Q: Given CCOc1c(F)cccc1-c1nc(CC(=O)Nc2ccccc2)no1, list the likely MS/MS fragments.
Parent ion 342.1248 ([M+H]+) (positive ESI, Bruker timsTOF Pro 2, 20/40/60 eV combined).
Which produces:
83.029	21	C5H4F+
94.065	35	C6H8N+
139.020	100
139.056	41	C8H8FO+
149.040	22
167.051	85
223.088	27	C11H12FN2O2+
342.125	68	C18H17FN3O3+
CCS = 176.9
